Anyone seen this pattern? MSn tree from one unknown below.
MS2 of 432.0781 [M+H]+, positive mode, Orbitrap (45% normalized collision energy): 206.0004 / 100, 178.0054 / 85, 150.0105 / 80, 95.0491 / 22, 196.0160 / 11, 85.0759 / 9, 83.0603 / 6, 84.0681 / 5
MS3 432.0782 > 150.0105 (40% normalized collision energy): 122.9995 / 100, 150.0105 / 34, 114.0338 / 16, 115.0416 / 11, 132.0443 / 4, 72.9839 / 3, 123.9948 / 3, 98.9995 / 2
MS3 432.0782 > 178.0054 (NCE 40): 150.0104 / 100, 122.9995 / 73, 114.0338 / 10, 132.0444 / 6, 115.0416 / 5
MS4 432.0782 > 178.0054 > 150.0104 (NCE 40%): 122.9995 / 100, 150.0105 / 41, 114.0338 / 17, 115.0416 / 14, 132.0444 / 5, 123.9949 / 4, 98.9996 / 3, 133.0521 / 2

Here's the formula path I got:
C20H19ClN3O4S+ -(C12H14N2O4S)-> C8H5ClN+
C20H19ClN3O4S+ -(C11H14N2O3S)-> C9H5ClNO+ -(CO)-> C8H5ClN+
Composition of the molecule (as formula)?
C20H18ClN3O4S
Structure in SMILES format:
O=C(c1cc(=O)[nH]c2ccc(Cl)cc12)N1CCN(S(=O)(=O)c2ccccc2)CC1
